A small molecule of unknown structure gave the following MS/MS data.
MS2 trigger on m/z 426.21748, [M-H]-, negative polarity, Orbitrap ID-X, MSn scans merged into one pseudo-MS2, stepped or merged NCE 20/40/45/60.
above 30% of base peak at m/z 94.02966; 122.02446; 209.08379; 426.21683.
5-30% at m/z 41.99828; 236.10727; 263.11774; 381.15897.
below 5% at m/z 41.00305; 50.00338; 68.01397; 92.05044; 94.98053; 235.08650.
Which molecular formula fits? C27H29N3O2
Name: Mozavaptan
Assigned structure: CN(C)C1CCCN(C(=O)c2ccc(NC(=O)c3ccccc3C)cc2)c2ccccc21
